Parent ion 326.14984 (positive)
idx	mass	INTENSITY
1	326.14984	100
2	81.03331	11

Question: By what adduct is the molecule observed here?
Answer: [M+H]+
Question: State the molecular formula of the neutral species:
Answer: C18H19N3O3
Question: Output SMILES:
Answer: O=C(Cn1c(C2CCCO2)nc2ccccc21)NCc1ccco1
Question: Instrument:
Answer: Orbitrap ID-X
Question: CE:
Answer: NCE 20
